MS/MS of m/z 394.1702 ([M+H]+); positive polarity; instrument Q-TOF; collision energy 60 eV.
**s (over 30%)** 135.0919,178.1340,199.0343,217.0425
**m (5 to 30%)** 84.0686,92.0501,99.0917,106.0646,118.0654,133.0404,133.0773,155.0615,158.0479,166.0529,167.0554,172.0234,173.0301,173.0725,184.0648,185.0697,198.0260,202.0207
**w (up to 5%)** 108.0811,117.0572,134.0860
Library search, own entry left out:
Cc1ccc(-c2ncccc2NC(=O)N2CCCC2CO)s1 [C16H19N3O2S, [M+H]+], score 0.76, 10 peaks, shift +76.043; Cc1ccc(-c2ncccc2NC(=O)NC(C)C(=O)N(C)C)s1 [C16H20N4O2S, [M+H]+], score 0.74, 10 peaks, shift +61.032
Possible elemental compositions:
C11H28ClN5O8 (+0.7 ppm), C21H23N5OS (+1.5 ppm), C14H25F5N3O2P (+6.3 ppm), C18H24ClF4N3 (+8.7 ppm); 102 CHNOPSFCl formulas within 10 ppm
Candidate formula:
C21H23N5OS
Q: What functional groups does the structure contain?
tertiary amine; urea; pyridine; piperazine; thiophene
What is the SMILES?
C1CN(C(=O)Nc2cccnc2-c2ccc(C)s2)CCN1Cc1ccccn1
